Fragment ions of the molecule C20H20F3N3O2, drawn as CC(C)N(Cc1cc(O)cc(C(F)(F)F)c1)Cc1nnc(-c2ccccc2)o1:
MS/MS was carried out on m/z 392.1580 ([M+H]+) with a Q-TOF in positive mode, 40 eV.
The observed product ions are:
mz:175.0372; intensity:1000; ann:C8H6F3O+
mz:204.0637; intensity:369; ann:C9H9F3NO+
mz:246.1108; intensity:432; ann:C12H15F3NO+
Collision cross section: 194.0
